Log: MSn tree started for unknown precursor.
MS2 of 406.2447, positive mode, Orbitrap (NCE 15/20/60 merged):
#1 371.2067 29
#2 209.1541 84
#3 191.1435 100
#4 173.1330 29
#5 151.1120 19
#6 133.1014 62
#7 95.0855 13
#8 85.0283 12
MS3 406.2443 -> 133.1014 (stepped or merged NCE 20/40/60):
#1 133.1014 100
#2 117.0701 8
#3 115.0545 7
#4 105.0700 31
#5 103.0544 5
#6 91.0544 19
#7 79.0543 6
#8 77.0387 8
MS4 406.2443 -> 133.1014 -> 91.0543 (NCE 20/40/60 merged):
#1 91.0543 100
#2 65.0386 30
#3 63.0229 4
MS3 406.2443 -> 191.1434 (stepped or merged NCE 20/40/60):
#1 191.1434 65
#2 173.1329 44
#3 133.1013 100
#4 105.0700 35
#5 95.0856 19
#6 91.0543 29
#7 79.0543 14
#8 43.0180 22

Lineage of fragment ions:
C19H36NO8+ -(C9H23NO8)-> C10H13+ -(C3H6)-> C7H7+
C19H36NO8+ -(C6H17NO7)-> C13H19O+
adduct: [M+NH4]+
formula: C19H32O8
class: Terpene glycosides
smiles: CC(=O)CCC1=C(C)C(OC2OC(CO)C(O)C(O)C2O)C(O)CC1(C)C
